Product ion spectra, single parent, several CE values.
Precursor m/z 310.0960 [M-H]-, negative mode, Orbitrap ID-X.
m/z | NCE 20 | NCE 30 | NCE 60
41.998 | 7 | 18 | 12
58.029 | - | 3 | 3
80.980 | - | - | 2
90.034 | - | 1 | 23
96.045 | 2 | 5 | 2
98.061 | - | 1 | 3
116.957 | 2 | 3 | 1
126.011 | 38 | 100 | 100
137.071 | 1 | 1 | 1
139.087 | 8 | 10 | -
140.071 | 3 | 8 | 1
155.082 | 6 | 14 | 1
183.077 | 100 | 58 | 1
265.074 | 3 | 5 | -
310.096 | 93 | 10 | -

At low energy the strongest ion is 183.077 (C8H11N2O3-), but at high energy 126.011 (C6H5ClN-) outgrows it.
{"formula": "C14H18ClN3O3", "smiles": "NC(=O)C1(O)CCCN(CC(=O)Nc2ccccc2Cl)C1"}
